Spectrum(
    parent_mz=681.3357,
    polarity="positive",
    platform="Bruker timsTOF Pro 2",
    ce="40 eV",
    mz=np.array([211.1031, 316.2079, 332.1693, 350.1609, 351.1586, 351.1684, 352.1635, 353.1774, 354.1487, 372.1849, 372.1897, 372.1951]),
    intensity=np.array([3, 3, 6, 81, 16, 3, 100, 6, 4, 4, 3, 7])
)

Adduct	[2M+Na]+
Formula	C18H23N3O3
Fragments	352.1635 C18H23N3NaO3+
Smiles	O=C(NCC(=O)N1CCc2ccccc21)N1CC2(CCOCC2)C1
Name	N-[2-(2,3-dihydro-1H-indol-1-yl)-2-oxoethyl]-7-oxa-2-azaspiro[3.5]nonane-2-carboxamide
